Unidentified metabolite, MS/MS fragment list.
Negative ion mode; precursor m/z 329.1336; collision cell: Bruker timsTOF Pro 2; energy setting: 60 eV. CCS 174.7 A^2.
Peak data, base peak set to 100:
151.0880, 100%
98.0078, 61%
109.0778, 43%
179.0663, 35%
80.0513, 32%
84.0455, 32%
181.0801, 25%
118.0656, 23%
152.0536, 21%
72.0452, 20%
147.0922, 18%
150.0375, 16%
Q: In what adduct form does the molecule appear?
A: [M-H]-
Q: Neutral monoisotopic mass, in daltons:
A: 330.1402
Q: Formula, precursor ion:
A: C18H21N2O2S-
Q: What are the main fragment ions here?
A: 181.0801 C9H13N2S-; 179.0663 C9H11N2S-; 98.0078 C4H4NS-; 84.0455 C4H6NO-; 80.0513 C5H6N-
Q: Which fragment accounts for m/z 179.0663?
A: C9H11N2S-
Q: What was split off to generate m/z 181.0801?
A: C9H8O2
Q: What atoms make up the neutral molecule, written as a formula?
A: C18H22N2O2S
Q: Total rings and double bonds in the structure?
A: 9
Q: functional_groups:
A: amide; phenol; benzene ring; piperidine; thiazole
Q: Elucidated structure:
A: Cc1cnc(C2CCN(C(=O)CCc3ccc(O)cc3)CC2)s1
